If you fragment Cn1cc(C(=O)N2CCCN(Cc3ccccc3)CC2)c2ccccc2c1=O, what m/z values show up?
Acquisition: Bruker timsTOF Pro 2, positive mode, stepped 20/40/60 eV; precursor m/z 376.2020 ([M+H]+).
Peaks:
89.039,11 <C7H5+> / 103.055,3 <C8H7+> / 131.050,9 / 143.037,3 <C9H5NO+> / 158.061,10 <C10H8NO+> / 186.056,100 <C11H8NO2+> / 376.203,24 <C23H26N3O2+>
CCS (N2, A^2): 191.4
